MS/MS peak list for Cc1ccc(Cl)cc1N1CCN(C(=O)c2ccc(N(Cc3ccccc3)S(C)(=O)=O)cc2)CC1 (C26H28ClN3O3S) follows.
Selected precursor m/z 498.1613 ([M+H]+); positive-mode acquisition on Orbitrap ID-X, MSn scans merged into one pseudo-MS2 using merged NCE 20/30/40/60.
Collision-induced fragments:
65.0385: 18
91.0540: 100 = C7H7+
288.0688: 55 = C15H14NO3S+
498.1601: 4 = C26H29ClN3O3S+
